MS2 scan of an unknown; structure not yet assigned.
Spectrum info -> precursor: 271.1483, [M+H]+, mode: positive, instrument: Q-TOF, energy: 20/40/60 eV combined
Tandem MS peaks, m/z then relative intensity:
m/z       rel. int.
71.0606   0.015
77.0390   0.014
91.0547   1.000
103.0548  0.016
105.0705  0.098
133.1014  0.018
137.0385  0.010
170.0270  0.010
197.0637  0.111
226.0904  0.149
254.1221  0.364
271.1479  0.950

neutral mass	270.1402
precursor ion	C13H23N2O2S+
fragments	254.1221 C13H20NO2S+; 226.0904 C11H16NO2S+; 197.0637 C10H13O2S+
neutral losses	H3N (ammonia) to 254.1221
formula	C13H22N2O2S
rdbe	4
groups	primary amine, sulfonamide, benzene ring
smiles	CC(C)(C)c1ccccc1S(=O)(=O)NCCCN
name	N-(3-aminopropyl)-2-tert-butylbenzene-1-sulfonamide
